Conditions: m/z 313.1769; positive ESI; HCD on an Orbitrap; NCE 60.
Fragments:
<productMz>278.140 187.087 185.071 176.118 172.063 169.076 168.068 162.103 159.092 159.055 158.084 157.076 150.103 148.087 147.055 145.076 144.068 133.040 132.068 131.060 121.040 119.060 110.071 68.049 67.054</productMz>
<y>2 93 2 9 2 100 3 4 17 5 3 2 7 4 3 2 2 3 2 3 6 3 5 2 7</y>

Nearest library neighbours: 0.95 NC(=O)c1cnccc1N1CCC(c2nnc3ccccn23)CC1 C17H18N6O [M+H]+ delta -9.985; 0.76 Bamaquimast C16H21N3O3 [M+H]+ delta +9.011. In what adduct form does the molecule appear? [M+H]+. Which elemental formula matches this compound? C16H20N6O. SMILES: NC(=O)c1cnccc1N1CCC(c2nnc3n2CCC3)CC1.
